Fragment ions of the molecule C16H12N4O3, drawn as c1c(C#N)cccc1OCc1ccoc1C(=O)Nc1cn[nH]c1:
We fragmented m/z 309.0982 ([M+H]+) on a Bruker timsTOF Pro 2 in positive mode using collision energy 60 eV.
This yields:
m/z 122.035/100 118.029/100[C7H4NO+] 109.029/91[C6H5O2+] 134.024/66 90.034/62[C6H4N+] 136.039/49 94.041/48[C4H4N3+] 117.045/41 163.051/29 80.050/28[C5H6N+] 68.013/28 107.060/27 106.029/26[C6H4NO+] 145.040/24 89.039/22[C7H5+] 115.054/20
CCS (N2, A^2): 171.6
